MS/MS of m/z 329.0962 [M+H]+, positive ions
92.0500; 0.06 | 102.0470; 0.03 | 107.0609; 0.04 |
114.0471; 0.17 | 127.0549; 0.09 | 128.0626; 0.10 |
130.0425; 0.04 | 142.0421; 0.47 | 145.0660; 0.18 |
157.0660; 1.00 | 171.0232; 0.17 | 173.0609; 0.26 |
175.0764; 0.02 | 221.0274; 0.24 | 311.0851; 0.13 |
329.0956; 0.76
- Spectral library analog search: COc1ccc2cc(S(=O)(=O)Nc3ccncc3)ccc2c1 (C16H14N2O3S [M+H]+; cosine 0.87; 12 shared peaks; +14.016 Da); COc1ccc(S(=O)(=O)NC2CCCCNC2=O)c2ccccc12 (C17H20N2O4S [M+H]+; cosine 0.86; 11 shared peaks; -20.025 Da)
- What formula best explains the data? C17H16N2O3S
- Which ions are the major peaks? 221.0274 C11H9O3S+, 157.0660 C11H9O+, 142.0421 C10H6O+
- Putative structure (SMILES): COc1ccc2cc(S(=O)(=O)NCc3ccccn3)ccc2c1
- MS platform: Bruker timsTOF Pro 2
- Collision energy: 20/40/60 eV combined
